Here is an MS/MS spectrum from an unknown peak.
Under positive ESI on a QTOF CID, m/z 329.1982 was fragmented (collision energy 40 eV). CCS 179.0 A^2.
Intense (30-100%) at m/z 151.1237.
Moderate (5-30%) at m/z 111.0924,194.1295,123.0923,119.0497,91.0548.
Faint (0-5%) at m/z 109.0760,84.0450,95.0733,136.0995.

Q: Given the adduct [M+H]+, what is the neutral mass? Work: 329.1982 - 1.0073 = 328.1909 Da.
formula_candidates=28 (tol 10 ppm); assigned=C18H24N4O2; error=+3.0 ppm; rdbe=9
Formulas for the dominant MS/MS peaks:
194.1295 C10H16N3O+, loss of C8H9NO
151.1237 C9H15N2+, loss of C9H10N2O2
123.0923 C7H11N2+, loss of C11H14N2O2
119.0497 C8H7O+, loss of C10H18N4O
111.0924 C6H11N2+, loss of C12H14N2O2
109.0760 C6H9N2+, loss of C12H16N2O2
91.0548 C7H7+, loss of C11H18N4O2; benzyl/tropylium
Substructures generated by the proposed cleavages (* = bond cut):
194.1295 *C(=O)NC(CC)c1c(C)nn(C)c1C
151.1237 *C(CC)c1c(C)nn(C)c1C
123.0923 *C(*)c1c(C)nn(C)c1C
119.0497 *C1COc2ccccc21
Identified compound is 3-(2,3-dihydro-1-benzofuran-3-yl)-1-[1-(1,3,5-trimethyl-1H-pyrazol-4-yl)propyl]urea; C18H24N4O2; c1cccc2c1C(NC(=O)NC(CC)c1c(C)nn(C)c1C)CO2
